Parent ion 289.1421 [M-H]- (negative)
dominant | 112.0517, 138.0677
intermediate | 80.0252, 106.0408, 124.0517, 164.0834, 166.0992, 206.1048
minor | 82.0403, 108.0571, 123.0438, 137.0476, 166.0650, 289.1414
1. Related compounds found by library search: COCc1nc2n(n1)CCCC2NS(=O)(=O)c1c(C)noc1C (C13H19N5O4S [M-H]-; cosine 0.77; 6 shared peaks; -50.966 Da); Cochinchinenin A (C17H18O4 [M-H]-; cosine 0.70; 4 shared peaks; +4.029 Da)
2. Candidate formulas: C13H18N6O2 (+0.9 ppm), C8H21F3N6S (-2.3 ppm), C18H23FS (-3.7 ppm), C12H22F4O3 (-3.9 ppm), C13H20F6 (+8.5 ppm); 22 CHNOPSFCl formulas within 10 ppm
3. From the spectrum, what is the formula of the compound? C13H18N6O2
4. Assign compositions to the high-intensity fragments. 166.0992 C8H12N3O-, 164.0834 C8H10N3O-, 138.0677 C6H8N3O-, 124.0517 C5H6N3O-, 112.0517 C4H6N3O-, 106.0408 C5H4N3-, 80.0252 C3H2N3-
5. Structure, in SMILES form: COCc1nc2n(n1)CCCC2Nc1nc(C2CC2)no1
6. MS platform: Bruker timsTOF Pro 2
7. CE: 40 eV
8. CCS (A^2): 175.9
